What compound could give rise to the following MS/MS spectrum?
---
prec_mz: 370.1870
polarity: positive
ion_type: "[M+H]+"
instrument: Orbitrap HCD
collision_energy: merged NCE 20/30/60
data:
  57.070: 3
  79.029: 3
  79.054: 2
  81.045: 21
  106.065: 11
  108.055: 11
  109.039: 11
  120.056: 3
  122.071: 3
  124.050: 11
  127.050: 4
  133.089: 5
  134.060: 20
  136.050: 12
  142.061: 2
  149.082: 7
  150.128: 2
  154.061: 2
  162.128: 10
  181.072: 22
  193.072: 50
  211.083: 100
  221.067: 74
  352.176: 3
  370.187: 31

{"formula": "C19H23N5O3", "rdbe": "11", "class": "Purines and purine derivatives", "groups": "amide; benzene ring; imidazole; pyrimidine", "smiles": "CCC(C)c1ccc(NC(=O)Cn2cnc3c2c(=O)n(C)c(=O)n3C)cc1"}
